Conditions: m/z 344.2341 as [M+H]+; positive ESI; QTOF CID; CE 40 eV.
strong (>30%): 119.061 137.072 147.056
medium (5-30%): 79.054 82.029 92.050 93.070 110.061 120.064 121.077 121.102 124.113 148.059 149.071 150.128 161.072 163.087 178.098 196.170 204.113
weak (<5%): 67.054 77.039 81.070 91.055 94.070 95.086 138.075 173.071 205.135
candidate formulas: C11H31FN7O2P (+2.1 ppm), C20H29N3O2 (+2.5 ppm), C10H27F2N9O2 (+3.6 ppm); 20 CHNOPSFCl formulas within 10 ppm
formula: C20H29N3O2
smiles: C1CC1c1ncc(C(=O)N(C)C2CC(OCC)C23CCCCC3)cn1
